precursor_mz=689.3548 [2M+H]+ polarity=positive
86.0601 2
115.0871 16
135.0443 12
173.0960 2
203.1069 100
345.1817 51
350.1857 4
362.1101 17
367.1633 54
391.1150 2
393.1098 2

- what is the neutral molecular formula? C19H24N2O4
- Compound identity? 1-[1-(1,3-dioxaindan-5-yl)cyclohexanecarbonyl]-1,4-diazepan-5-one
- Write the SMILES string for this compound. O=C1CCN(C(=O)C2(c3ccc4c(c3)OCO4)CCCCC2)CCN1
- MS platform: Bruker timsTOF Pro 2
- Collision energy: stepped 20/40/60 eV
- CCS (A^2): 255.2
